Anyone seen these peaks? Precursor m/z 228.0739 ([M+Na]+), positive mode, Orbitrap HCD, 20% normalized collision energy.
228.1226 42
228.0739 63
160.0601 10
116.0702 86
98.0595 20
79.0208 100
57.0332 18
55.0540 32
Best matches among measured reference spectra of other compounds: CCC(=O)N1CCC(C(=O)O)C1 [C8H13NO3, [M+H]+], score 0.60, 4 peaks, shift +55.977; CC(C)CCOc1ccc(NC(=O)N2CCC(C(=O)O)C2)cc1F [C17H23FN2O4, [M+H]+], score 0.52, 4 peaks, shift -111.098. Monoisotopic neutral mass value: 205.0851. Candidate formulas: C5H12ClN7 (+2.0 ppm), C10H11N3O2 (-2.2 ppm), C5H11F4N3O (+4.2 ppm). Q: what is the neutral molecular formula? C10H11N3O2. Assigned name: 2,5,7-trimethylpyrazolo[1,5-a]pyrimidine-3-carboxylic acid. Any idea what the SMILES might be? C(=O)(O)c1c(C)nn2c(C)cc(C)nc12.
